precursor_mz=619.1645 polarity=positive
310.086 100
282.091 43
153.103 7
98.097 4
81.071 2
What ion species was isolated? [2M+H]+. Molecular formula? C13H15N3O4S. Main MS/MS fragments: 153.103 C8H13N2O+; 98.097 C6H12N+. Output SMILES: N#Cc1ccc(S(=O)(=O)N2CC(=O)NC3CCCCC32)o1. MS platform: Bruker timsTOF Pro 2. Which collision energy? 40 eV. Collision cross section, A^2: 230.6.
